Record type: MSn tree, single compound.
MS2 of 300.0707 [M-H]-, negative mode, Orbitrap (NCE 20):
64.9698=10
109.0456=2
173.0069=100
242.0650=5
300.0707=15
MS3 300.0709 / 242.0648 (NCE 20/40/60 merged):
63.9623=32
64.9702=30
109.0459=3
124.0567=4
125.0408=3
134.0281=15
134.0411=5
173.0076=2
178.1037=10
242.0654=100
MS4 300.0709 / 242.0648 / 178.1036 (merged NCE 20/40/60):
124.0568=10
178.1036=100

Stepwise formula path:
C13H15FNO4S-, minus C2H2O2 gives C11H13FNO2S-
FORMULA	C13H16FNO4S
SMILES	Cc1ccc(F)cc1S(=O)(=O)N(CC(=O)O)CC1CC1
